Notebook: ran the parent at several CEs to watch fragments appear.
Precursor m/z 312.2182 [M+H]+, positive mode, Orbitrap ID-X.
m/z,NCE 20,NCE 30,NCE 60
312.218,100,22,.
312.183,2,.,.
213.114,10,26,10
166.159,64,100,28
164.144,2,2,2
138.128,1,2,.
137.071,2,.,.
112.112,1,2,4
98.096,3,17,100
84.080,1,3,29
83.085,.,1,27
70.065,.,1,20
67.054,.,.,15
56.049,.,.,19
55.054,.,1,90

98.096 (C6H12N+) becomes the base peak at high energy, while 312.218 (C18H26N5+) holds that role at low energy.
formula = C18H25N5
smiles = c1cc2c(NC3CCN(CC4CCCC4)CC3)ncnc2cn1
